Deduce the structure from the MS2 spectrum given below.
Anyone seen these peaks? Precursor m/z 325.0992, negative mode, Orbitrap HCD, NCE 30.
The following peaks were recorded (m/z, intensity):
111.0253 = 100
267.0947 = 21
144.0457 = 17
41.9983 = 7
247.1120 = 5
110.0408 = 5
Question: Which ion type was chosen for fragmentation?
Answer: [M-H]-
Question: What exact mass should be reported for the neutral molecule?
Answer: 326.1067
Question: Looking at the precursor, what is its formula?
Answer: C18H14FN2O3-
Question: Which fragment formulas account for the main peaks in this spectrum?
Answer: 144.0457 C9H6NO-; 111.0253 C6H4FO-; 41.9983 CNO-
Question: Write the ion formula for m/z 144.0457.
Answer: C9H6NO-
Question: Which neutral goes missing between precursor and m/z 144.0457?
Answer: C9H8FNO2
Question: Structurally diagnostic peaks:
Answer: 41.9983 = cyanate
Question: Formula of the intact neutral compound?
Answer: C18H15FN2O3
Question: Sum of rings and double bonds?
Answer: 12
Question: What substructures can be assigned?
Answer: amide, benzene ring, pyridine, furan, aryl fluoride
Question: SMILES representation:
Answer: c1c(CNC(=O)COc2ccc(F)cc2)ccnc1-c1ccco1
